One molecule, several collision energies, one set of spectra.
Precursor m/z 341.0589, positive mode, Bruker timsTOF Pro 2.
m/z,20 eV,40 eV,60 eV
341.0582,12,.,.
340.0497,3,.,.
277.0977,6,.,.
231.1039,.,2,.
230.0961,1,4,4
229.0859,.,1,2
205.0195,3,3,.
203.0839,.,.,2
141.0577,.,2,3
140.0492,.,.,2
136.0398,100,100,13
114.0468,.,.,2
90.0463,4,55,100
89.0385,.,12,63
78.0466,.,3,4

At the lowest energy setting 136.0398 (C7H6NO2+) is the base peak; at the highest, 90.0463 (C7H6+) is.
Question: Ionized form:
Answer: [M+H]+
Question: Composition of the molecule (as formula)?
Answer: C17H12N2O4S
Question: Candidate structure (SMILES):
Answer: O=[N+]([O-])c1cccc(CN2c3cccc4cccc(c34)S2(=O)=O)c1
